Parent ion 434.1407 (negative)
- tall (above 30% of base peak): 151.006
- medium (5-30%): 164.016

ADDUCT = [M-H]-
NEUTRAL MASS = 435.1477
CANDIDATE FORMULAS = C17H32ClF2NO3S2 (-0.1 ppm), C21H21N7O2S (+0.5 ppm), C12H30ClN7O4S2 (-2.2 ppm), C16H21F4N7OS (+3.5 ppm), C15H23ClF5N5O2 (+4.4 ppm); 90 CHNOPSFCl formulas within 5 ppm
FORMULA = C21H21N7O2S
INSTRUMENT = Orbitrap ID-X
COLLISION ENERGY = NCE 60
